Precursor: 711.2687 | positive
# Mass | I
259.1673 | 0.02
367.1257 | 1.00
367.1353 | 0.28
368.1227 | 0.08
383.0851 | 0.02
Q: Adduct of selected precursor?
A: [2M+Na]+
Q: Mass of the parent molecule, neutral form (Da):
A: 344.1386
Q: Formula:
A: C19H16N6O
Q: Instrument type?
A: Bruker timsTOF Pro 2
Q: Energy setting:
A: 20 eV
Q: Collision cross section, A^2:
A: 268.3
